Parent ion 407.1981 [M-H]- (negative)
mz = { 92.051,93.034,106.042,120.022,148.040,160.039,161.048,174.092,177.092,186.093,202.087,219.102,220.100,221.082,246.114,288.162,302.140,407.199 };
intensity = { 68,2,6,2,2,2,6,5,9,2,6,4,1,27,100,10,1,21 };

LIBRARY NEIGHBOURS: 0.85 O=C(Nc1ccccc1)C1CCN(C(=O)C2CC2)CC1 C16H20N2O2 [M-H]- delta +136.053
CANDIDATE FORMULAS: C24H28N2O4 (+1.1 ppm), C14H26F2N8O4 (+2.1 ppm), C14H27ClF2N10 (-5.6 ppm), C23H31F2O2P (+5.9 ppm), C11H28ClF3N10O (-8.4 ppm); 96 CHNOPSFCl formulas within 10 ppm
FORMULA: C24H28N2O4
RDBE: 12
SMILES: c1ccccc1NC(=O)C1CCN(C(=O)c2ccc(OCC3CCCO3)cc2)CC1
INSTRUMENT: Bruker timsTOF Pro 2
COLLISION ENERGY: 40 eV
CCS: 201.6
